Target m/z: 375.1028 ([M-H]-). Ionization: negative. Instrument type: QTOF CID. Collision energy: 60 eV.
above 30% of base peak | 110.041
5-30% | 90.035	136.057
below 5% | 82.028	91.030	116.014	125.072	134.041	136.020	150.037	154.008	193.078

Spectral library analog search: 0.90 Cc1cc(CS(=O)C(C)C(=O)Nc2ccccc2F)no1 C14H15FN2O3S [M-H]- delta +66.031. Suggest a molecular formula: C18H18ClFN4O2. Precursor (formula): C18H17ClFN4O2-. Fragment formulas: 150.037 C8H5FNO-; 136.057 C8H7FN-; 110.041 C6H5FN-; 90.035 C6H4N-; 82.028 C4H4NO-. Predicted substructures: amide; tertiary amine; benzene ring; pyridine; piperazine; aryl fluoride; aryl chloride. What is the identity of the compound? 2-[4-(5-chloropyridine-2-carbonyl)piperazin-1-yl]-N-(4-fluorophenyl)acetamide. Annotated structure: c1(NC(=O)CN2CCN(C(=O)c3ccc(Cl)cn3)CC2)ccc(F)cc1.
